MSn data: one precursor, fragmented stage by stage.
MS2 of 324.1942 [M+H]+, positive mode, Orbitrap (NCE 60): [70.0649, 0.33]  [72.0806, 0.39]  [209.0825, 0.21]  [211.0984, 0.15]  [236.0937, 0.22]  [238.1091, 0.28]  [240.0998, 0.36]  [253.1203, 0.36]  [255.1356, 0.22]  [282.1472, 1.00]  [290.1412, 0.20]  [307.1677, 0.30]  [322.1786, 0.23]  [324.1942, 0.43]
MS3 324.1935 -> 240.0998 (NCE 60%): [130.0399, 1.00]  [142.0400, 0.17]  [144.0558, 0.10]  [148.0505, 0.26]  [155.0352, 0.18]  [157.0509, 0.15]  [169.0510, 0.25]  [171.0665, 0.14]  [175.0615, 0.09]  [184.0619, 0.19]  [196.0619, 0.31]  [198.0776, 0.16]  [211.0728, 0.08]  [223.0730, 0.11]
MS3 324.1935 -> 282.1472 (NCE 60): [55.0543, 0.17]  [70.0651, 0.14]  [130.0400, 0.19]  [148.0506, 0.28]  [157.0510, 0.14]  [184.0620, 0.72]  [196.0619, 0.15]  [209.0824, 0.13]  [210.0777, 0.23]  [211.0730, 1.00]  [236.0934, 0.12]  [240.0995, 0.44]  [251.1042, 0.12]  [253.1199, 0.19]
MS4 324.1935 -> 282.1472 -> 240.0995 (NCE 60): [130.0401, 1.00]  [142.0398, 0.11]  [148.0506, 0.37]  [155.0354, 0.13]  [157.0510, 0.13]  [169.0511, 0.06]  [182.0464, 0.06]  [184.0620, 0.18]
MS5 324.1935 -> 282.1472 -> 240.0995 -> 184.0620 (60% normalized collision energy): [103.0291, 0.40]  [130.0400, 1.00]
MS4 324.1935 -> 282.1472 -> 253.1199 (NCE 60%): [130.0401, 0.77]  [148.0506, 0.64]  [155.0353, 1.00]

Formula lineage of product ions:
C17H22N7+ -(C6H12)-> C11H10N7+
C17H22N7+ -(C3H6)-> C14H16N7+ -(C3H6)-> C11H10N7+ -(C2H4N2)-> C9H6N5+
C17H22N7+ -(C3H6)-> C14H16N7+ -(CH3N)-> C13H13N6+
Based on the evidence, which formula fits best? C17H21N7
Compound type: Diazanaphthalenes / Naphthyridines
Resolved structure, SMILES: N#Cc1c(N2CCCC2)nc(N)c2c(N)nc(N3CCCC3)cc12
